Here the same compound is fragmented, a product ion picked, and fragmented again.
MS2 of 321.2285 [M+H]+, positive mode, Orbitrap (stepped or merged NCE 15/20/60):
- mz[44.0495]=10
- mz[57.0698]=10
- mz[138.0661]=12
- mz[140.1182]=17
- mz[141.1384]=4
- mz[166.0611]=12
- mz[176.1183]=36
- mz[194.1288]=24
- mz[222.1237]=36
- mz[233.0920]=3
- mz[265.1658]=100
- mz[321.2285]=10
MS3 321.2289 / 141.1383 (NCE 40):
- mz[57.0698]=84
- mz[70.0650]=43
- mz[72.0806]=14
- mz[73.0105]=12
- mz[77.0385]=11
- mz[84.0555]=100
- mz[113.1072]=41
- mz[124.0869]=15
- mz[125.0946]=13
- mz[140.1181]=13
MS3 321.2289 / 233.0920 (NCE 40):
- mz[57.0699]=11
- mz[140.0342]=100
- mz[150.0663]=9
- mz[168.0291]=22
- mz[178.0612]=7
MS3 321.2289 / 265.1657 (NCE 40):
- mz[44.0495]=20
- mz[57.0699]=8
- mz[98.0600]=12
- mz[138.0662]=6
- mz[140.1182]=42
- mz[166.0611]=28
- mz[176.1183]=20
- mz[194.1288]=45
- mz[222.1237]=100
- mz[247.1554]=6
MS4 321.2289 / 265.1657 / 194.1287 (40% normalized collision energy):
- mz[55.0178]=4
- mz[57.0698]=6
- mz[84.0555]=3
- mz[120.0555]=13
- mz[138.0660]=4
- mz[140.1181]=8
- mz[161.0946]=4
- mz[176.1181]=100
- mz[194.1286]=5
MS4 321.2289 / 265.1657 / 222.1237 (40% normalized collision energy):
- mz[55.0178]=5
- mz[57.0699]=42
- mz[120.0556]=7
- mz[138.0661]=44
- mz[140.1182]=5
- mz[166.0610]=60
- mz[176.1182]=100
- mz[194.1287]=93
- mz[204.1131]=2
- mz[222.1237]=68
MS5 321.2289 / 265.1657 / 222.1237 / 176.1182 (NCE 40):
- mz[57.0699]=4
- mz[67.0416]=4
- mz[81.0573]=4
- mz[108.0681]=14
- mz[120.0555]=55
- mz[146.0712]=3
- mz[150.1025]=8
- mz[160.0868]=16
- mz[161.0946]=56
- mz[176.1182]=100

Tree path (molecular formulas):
C17H29N4O2+, minus C4H8 gives C13H21N4O2+, minus C3H5NO gives C10H16N3O+
C17H29N4O2+, minus C4H8 gives C13H21N4O2+, minus C2H5N gives C11H16N3O2+, minus CH2O2 gives C10H14N3+
FORMULA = C17H28N4O2
SMILES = CN1CC(C(=O)Nc2cc(C(C)(C)C)nn2C(C)(C)C)CC1=O
